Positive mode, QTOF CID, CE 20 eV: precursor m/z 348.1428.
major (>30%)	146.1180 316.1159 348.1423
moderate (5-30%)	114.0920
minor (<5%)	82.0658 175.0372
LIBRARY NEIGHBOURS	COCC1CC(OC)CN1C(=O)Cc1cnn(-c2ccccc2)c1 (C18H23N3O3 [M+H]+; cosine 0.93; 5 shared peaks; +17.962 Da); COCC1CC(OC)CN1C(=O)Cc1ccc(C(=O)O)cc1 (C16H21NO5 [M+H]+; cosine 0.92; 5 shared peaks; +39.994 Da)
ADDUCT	[M+H]+
NEUTRAL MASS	347.1344
CANDIDATE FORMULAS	C9H20F3N7O2S (+1.1 ppm), C13H22ClN5O4 (-1.5 ppm), C16H20F3NO4 (+3.1 ppm), C12H19F2N7OS (+4.4 ppm), C19H19F2NO3 (+6.4 ppm); 65 CHNOPSFCl formulas within 10 ppm
FORMULA	C16H20F3NO4
PRECURSOR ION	C16H21F3NO4+
FRAGMENTS	316.1159 C15H17F3NO3+; 146.1180 C7H16NO2+; 114.0920 C6H12NO+
SMILES	c1cc(OC(F)(F)F)ccc1CC(=O)N1CC(OC)CC1COC
